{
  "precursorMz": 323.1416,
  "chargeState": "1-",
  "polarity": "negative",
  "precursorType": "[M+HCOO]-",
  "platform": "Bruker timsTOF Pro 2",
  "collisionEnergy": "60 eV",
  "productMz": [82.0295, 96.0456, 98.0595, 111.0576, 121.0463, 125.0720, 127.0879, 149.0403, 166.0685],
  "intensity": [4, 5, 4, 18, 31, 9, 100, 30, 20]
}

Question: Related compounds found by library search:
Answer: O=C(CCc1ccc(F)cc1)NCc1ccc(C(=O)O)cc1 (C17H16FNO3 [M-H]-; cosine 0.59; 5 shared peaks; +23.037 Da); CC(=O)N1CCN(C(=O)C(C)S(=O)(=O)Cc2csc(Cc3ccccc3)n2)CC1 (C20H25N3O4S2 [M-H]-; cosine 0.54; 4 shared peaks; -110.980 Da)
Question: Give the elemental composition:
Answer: C15H19FN2O2
Question: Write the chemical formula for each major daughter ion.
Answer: 149.0403 C9H6FO-, 127.0879 C6H11N2O-, 121.0463 C8H6F-
Question: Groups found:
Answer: amide; lactam; benzene ring; aryl fluoride
Question: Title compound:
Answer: 3-(4-fluorophenyl)-N-[(2-methyl-5-oxopyrrolidin-2-yl)methyl]propanamide
Question: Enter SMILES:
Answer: CC1(CNC(=O)CCc2ccc(F)cc2)CCC(=O)N1
